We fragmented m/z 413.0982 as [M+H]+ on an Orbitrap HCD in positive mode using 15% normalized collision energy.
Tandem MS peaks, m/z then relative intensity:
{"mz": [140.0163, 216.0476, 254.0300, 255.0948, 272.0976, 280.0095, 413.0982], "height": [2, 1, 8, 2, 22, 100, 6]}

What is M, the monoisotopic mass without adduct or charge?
412.0915
Looking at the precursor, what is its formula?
C21H21N2O3S2+
Key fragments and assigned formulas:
280.0095 C12H10NO3S2+, 272.0976 C15H16N2OS+, 254.0300 C11H12NO2S2+
Peak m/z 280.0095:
C12H10NO3S2+
The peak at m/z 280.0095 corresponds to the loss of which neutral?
C9H11N
Candidate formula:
C21H20N2O3S2
What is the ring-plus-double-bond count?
13
Which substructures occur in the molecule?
amide, sulfonamide, benzene ring, thiophene
Enter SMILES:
CN(c1ccsc1C(=O)Nc1ccc2c(c1)CCC2)S(=O)(=O)c1ccccc1
